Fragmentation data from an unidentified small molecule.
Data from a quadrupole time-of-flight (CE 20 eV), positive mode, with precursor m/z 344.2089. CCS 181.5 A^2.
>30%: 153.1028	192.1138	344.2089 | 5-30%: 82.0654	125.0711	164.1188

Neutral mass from [M+H]+: 344.2089 - 1.0073 = 343.2016 Da.
Formula: C18H25N5O2, +2.3 ppm, RDBE 9 (one of 28 candidates at 10 ppm).
Major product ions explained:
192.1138 C10H14N3O+, loss of C8H12N2O
164.1188 C9H14N3+, loss of C9H12N2O2
153.1028 C8H13N2O+, loss of C10H13N3O
125.0711 C6H9N2O+, loss of C12H17N3O
82.0654 C5H8N+, loss of C13H18N4O2
Fragments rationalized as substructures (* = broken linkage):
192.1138 *C1CCN(Cc2nc(C3CC3)no2)C1
153.1028 *Oc1ccnc(CN(C)C)c1
125.0711 *Cc1nc(C2CC2)no1
82.0654 *CN1CCC(*)C1
Identity: {[4-({1-[(3-cyclopropyl-1,2,4-oxadiazol-5-yl)methyl]pyrrolidin-3-yl}oxy)pyridin-2-yl]methyl}dimethylamine, C18H25N5O2, structure CN(C)Cc1cc(OC2CCN(Cc3nc(C4CC4)no3)C2)ccn1.
